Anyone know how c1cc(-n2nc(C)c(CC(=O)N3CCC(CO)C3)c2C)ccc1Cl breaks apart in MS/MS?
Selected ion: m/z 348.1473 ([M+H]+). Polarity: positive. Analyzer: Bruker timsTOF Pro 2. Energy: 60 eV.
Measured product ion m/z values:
m/z	rel. int.
115.055	0.208
142.066	0.156
143.074	0.700
152.027	0.238
177.031	0.225
178.043	0.654
183.092	0.265
219.069	1.000
CCS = 191.1
